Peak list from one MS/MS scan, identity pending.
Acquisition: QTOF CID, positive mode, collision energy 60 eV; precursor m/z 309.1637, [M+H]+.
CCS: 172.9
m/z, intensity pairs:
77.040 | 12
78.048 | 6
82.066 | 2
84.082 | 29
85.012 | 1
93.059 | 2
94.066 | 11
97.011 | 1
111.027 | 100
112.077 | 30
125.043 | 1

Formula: C16H24N2O2S
Smiles: Cc1ccc(CCC(=O)N2CCC(C(=O)N(C)C)CC2)s1
